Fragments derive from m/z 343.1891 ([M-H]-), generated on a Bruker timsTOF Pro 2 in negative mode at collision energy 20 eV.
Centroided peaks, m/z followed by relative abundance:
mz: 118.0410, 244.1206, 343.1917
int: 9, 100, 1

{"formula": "C17H24N6O2", "fragments": "244.1206 C12H14N5O-, 118.0410 C6H4N3-", "groups": "amide, urea, pyridine, piperidine", "name": "N-tert-butyl-4-{[1,2,4]triazolo[4,3-a]pyridine-6-amido}piperidine-1-carboxamide", "smiles": "c1nnc2ccc(C(=O)NC3CCN(C(=O)NC(C)(C)C)CC3)cn12"}
